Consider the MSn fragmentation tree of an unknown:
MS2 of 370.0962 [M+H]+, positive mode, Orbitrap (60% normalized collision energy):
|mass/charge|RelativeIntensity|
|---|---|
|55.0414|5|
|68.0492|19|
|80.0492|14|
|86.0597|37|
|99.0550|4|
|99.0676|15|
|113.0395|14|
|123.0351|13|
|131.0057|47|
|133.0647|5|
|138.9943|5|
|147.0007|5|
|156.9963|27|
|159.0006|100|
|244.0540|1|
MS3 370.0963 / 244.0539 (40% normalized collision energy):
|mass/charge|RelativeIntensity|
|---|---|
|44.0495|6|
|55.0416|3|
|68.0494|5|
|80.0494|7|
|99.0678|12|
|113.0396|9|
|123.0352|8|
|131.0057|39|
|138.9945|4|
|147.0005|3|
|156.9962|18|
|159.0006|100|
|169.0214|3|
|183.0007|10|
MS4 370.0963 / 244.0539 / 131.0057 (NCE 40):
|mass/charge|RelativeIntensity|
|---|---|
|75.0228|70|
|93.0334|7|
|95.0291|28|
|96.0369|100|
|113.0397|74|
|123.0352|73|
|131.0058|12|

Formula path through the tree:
C16H18ClFN3O4+, minus C5H6N2O2 gives C11H12ClFNO2+, minus C5H7NO2 gives C6H5ClF+
formula: C16H17ClFN3O4
smiles: CCc1nnc(C2CC(O)CN2C(=O)COc2ccc(F)c(Cl)c2)o1
